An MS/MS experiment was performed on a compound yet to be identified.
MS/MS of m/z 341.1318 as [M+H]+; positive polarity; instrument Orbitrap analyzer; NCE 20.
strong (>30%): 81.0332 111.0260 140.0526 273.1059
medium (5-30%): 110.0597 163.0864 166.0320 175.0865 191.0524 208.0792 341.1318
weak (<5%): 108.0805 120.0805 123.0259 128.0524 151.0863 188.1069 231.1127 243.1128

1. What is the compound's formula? C19H20N2O2S
2. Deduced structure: Cc1ccccc1NC(=O)N(CCc1cccs1)Cc1ccco1
